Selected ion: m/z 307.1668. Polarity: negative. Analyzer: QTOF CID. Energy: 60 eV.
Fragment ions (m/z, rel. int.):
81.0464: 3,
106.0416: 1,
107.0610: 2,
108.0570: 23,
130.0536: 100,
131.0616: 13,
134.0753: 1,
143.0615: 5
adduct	[M-H]-
neutral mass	308.1749
formula	C17H20N6
name	2-{[4-(6-methylpyrimidin-4-yl)piperazin-1-yl]methyl}-1H-1,3-benzodiazole
smiles	Cc1cc(N2CCN(Cc3nc4ccccc4[nH]3)CC2)ncn1
